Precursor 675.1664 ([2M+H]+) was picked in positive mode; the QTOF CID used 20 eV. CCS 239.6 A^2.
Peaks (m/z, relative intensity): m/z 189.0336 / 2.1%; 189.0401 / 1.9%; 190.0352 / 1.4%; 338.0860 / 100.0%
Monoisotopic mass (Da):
337.0784
Which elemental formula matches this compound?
C16H16FNO4S
Structural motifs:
amide; sulfone; benzene ring; furan; aryl fluoride
Inferred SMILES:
c1(C(=O)N2CCS(=O)(=O)C(C)C2)ccc(-c2ccccc2F)o1
